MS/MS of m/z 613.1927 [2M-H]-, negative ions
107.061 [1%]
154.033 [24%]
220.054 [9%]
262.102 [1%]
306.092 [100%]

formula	C14H17N3O3S
precursor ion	C28H33N6O6S2-
fragments	306.092 C14H16N3O3S-; 154.033 C7H8NOS-
groups	carboxylic acid; amide; thiophene; pyrazole
smiles	OC(=O)C(C)(C)n1ccc(NC(=O)C(C)c2cccs2)n1
instrument	Bruker timsTOF Pro 2
collision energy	40 eV
ccs	243.9
